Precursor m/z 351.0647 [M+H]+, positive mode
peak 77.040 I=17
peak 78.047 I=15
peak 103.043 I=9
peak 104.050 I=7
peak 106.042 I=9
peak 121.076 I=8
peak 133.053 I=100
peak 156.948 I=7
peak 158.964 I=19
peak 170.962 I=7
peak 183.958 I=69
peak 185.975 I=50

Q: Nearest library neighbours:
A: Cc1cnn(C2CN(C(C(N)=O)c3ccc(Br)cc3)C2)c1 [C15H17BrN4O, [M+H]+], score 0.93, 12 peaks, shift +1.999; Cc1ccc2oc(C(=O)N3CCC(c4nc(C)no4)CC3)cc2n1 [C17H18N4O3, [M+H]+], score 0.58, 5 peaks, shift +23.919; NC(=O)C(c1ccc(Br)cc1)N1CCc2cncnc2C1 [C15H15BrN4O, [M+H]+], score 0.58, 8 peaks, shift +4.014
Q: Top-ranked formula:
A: C17H16Cl2N2O2
Q: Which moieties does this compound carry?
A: amide, benzene ring, aryl chloride
Q: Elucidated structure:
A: CC(CNC(=O)C(=O)Nc1cc(Cl)cc(Cl)c1)c1ccccc1
Q: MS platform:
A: Bruker timsTOF Pro 2
Q: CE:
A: 60 eV
